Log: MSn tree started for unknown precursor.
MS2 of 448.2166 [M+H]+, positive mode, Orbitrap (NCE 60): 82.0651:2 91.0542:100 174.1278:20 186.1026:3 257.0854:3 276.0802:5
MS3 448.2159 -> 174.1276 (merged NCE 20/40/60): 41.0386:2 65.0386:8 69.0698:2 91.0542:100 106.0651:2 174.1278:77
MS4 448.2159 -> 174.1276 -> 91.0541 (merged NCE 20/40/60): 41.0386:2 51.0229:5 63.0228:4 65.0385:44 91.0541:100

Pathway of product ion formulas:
C25H30N5OS+ -(C13H14N4OS)-> C12H16N+ -(C5H9N)-> C7H7+
Assigned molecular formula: C25H29N5OS. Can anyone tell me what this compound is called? N-(1-BENZYLPIPERIDIN-4-YL)-2-[6-(PYRROLIDIN-1-YL)PYRIDIN-3-YL]-1,3-THIAZOLE-4-CARBOXAMIDE. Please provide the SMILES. C1(NC(=O)c2csc(-c3ccc(N4CCCC4)nc3)n2)CCN(Cc2ccccc2)CC1.
